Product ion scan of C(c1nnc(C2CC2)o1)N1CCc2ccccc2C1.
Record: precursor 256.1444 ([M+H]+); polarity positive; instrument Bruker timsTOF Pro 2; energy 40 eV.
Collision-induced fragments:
91.0545 (5), 105.0706 (7), 115.0550 (4), 117.0709 (14), 119.0862 (11), 130.0656 (4), 131.0739 (11), 144.0815 (7), 146.0973 (100)
CCS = 163.2
